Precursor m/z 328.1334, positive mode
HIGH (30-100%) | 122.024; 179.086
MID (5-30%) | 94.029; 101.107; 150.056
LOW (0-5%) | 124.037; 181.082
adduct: [M+H]+
neutral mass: 327.1253
candidate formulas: C16H23Cl2N3 (-2.4 ppm), C14H21N3O4S (+2.6 ppm), C13H26ClNO4S (-3.0 ppm), C9H19F2N7O2S (-8.5 ppm); 50 CHNOPSFCl formulas within 10 ppm
formula: C14H21N3O4S
fragments: 150.056 C8H8NO2+; 122.024 C6H4NO2+; 94.029 C5H4NO+
smiles: CCOc1ncccc1C(=O)N1CCCN(S(C)(=O)=O)CC1
name: 1-(2-ethoxypyridine-3-carbonyl)-4-methanesulfonyl-1,4-diazepane
instrument: Bruker timsTOF Pro 2
collision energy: 40 eV
ccs: 167.3
